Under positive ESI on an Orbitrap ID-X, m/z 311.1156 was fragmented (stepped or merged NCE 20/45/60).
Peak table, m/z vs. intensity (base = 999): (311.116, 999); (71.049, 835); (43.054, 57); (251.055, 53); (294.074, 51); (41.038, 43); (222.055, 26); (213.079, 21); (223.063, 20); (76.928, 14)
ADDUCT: [M+H]+
FORMULA: C15H19ClN2O3
NAME: N-[4-chloro-2-(4-morpholinyl)phenyl]tetrahydro-2-furancarboxamide
SMILES: C1CCOC1C(=O)Nc1ccc(Cl)cc1N1CCOCC1
